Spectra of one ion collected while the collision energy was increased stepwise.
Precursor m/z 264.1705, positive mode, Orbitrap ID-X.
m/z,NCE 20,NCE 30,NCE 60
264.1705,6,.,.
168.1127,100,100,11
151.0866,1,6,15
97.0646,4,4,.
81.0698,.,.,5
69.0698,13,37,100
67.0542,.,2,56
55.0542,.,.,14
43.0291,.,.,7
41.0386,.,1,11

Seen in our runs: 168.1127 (C8H14N3O+) tops the low-energy scan, 69.0698 (C5H9+) tops the high-energy scan.
Which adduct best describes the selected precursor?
[M+H]+
Major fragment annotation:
168.1127 C8H14N3O+; 151.0866 C8H11N2O+; 69.0698 C5H9+; 67.0542 C5H7+; 55.0542 C4H7+; 41.0386 C3H5+
Deduce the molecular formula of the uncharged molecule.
C14H21N3O2
Candidate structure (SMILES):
O=C(Nc1nnc(CC2CCCC2)o1)C1CCCC1
